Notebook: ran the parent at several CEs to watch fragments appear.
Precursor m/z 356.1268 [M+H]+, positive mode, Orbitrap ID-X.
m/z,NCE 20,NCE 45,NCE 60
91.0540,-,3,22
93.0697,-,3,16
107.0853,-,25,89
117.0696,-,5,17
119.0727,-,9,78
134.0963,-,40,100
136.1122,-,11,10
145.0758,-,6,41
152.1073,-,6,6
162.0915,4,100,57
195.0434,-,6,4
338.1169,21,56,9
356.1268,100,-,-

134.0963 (C9H12N+) becomes the base peak at high energy, while 356.1268 (C18H19ClN5O+) holds that role at low energy.
Top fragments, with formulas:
338.1169 C18H17ClN5+; 162.0915 C10H12NO+; 145.0758 C9H9N2+; 136.1122 C9H14N+; 134.0963 C9H12N+; 119.0727 C8H9N+; 117.0696 C9H9+
Neutral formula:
C18H18ClN5O
Structural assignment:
Cc1nc(C(C)C)ccc1C(=O)Nc1ccn(-c2ncccc2Cl)n1
